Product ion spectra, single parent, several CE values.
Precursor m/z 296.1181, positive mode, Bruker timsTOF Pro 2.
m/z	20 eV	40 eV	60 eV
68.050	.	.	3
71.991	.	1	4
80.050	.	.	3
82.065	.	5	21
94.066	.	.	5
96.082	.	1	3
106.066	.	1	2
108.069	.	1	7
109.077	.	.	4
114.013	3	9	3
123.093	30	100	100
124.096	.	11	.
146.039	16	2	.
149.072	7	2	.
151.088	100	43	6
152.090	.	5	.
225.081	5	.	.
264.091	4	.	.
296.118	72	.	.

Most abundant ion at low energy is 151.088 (C8H11N2O+); at high energy it is 123.093 (C7H11N2+).
Question: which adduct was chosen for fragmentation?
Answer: [M+H]+
Question: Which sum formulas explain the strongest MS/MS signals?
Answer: 151.088 C8H11N2O+, 146.039 C4H8N3OS+, 123.093 C7H11N2+
Question: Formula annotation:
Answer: C12H17N5O2S
Question: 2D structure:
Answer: COCc1nsc(NC(=O)Cc2c(C)nn(C)c2C)n1
